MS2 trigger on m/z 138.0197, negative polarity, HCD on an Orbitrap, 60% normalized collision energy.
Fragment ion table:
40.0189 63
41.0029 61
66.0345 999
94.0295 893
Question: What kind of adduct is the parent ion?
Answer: [M-H]-
Question: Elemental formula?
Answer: C6H5NO3
Question: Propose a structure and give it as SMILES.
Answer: c1ccnc(C(=O)O)c1O
Question: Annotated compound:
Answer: 3-HYDROXYPICOLINIC ACID
